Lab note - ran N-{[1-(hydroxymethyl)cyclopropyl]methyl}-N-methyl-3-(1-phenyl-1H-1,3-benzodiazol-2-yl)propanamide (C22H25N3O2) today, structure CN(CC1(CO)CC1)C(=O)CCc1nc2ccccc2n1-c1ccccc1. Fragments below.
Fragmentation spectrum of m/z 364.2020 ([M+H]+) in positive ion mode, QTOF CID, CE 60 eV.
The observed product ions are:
ABUNDANT, 30-100%: [206.084 [C14H10N2+]; 207.092 [C14H11N2+]]
LESS ABUNDANT, 5-30%: [221.108 [C15H13N2+]; 249.104 [C16H13N2O+]]
LOW ABUNDANCE, 0-5%: [179.074; 180.082; 195.092 [C13H11N2+]; 205.078 [C14H9N2+]; 219.092 [C15H11N2+]]
